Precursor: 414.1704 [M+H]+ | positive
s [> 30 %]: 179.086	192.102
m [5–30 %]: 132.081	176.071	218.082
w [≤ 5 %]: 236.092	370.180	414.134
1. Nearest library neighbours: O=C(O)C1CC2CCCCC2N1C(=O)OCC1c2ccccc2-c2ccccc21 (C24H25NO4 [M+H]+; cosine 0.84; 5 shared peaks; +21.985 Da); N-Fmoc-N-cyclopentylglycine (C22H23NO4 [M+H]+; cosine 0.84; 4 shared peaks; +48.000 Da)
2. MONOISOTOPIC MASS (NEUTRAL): 413.1627
3. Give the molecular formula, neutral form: C26H23NO4
4. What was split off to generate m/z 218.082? C14H12O
5. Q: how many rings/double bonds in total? 16
6. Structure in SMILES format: c1cccc2c1CN(C(=O)OCC1c3ccccc3-c3ccccc31)C(CC(=O)O)C2
7. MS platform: Orbitrap ID-X
8. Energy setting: NCE 15
